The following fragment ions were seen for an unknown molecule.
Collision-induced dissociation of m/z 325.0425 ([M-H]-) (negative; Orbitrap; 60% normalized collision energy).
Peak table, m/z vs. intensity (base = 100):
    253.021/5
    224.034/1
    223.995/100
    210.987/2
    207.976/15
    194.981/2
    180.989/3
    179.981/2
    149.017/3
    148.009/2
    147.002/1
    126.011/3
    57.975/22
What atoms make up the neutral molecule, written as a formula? C12H14N4O3S2
What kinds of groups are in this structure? carbamate; thiophene; pyrimidine
What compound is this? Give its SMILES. CCOC(=O)N1CCc2c(sc3[nH]c(=S)n(N)c(=O)c23)C1
